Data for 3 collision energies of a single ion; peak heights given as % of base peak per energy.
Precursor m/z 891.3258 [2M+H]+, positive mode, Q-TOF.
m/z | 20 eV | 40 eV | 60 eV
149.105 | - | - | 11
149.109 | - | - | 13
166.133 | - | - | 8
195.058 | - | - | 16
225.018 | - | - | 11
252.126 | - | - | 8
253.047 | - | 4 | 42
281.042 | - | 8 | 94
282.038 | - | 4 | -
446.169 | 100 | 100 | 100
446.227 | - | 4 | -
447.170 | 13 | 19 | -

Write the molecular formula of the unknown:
C21H27N5O2S2
Annotation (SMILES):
Cc1sc2nc(CSC(C)C(=O)N3CCCCC3c3cnn(C)c3)[nH]c(=O)c2c1C
